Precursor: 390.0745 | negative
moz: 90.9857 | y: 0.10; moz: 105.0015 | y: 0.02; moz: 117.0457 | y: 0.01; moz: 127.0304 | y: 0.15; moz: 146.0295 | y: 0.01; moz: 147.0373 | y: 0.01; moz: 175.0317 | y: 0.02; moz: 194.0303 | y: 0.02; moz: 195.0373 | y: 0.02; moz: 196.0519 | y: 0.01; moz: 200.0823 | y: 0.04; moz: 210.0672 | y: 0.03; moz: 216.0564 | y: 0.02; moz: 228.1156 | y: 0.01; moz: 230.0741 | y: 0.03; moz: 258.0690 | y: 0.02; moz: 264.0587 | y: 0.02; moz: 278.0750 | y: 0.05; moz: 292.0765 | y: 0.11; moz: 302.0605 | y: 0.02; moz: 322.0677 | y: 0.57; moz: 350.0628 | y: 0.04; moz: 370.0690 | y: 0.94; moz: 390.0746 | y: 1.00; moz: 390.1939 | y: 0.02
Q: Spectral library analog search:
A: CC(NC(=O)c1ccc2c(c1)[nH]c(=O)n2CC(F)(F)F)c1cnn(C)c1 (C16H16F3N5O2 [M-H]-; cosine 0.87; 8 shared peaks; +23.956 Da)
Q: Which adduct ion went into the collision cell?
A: [M-H]-
Q: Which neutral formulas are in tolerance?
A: C15H16F3N3O4S (+1.1 ppm), C10H11F6N7O3 (-2.5 ppm), C17H14F5NO4 (-6.5 ppm); 170 CHNOPSFCl formulas within 10 ppm
Q: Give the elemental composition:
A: C15H16F3N3O4S
Q: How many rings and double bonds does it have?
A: 8
Q: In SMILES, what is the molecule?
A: CC1CN(C(=O)c2ccc3[nH]c(=O)n(CC(F)(F)F)c3c2)CCS1(=O)=O
Q: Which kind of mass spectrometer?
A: Bruker timsTOF Pro 2
Q: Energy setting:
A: stepped 20/40/60 eV
Q: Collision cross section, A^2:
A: 185.0
